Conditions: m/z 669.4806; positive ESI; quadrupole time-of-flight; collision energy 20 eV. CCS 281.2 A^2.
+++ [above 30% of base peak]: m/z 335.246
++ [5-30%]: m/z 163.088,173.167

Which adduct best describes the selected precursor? [2M+H]+
Calculate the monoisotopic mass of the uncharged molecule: 334.2369
Deduce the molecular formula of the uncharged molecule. C18H30N4O2
Which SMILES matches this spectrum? Cc1cc(C)c(NC(=O)N2CCN(CC(C)(C)O)C(C)C2)c(C)n1
Q: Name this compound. 4-(2-hydroxy-2-methylpropyl)-3-methyl-N-(2,4,6-trimethylpyridin-3-yl)piperazine-1-carboxamide
